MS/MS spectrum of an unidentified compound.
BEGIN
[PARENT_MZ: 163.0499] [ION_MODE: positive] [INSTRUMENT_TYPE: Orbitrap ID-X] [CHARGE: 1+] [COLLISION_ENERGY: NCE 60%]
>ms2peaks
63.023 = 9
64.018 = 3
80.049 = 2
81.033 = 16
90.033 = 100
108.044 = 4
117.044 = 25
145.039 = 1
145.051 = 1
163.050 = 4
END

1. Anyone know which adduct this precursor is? [M+H]+
2. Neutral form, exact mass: 162.0429
3. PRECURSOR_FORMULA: C8H7N2O2+
4. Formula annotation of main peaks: 117.044 C7H5N2+
5. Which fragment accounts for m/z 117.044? C7H5N2+
6. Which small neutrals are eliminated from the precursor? CH2O2 (formic acid (or H2O + CO)) to 117.044
7. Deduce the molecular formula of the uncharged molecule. C8H6N2O2
8. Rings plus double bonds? 7
9. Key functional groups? carboxylic acid; benzene ring; pyrazole
10. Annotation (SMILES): O=C(O)c1cccc2cn[nH]c12
11. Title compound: 1H-Indazole-7-carboxylic acid
